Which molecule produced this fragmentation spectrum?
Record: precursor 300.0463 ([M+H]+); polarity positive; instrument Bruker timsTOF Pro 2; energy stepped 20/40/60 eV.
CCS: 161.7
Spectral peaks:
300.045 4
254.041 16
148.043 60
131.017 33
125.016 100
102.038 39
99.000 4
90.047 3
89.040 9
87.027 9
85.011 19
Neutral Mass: 299.0383
Diagnostic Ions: 125.016 = chlorobenzyl
Formula: C13H14ClNO3S
Smiles: O=C(Cc1cccc(Cl)c1)NC1(C(=O)O)CCSC1
Name: 3-[2-(3-chlorophenyl)acetamido]thiolane-3-carboxylic acid
